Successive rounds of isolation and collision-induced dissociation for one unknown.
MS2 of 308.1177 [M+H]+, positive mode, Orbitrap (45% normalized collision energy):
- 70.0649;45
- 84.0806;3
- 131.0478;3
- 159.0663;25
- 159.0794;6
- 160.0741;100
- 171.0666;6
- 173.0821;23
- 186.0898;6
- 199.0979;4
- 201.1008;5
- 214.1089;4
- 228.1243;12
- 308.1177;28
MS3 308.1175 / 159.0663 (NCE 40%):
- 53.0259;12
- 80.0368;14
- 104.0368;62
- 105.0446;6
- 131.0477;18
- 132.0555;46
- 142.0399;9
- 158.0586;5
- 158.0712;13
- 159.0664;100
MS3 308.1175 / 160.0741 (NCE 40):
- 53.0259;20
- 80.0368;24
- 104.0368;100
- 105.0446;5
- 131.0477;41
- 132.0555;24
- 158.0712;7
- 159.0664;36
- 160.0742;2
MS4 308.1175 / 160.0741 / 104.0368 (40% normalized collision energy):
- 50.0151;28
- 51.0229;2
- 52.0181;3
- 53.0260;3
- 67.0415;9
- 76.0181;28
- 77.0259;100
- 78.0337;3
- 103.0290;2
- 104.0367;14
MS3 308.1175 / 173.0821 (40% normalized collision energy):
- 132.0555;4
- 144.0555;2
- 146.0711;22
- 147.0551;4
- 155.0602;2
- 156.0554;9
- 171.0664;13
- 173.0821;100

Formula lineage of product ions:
C13H18N5O2S+, minus C5H11NO2S gives C8H7N4+
C13H18N5O2S+, minus C5H10NO2S gives C8H8N4+, minus C2H4N2 gives C6H4N2+
C13H18N5O2S+, minus C4H9NO2S gives C9H9N4+
Best-fit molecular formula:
C13H17N5O2S
What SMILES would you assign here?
CN(C1CCN(c2ncnc3ncccc23)C1)S(C)(=O)=O
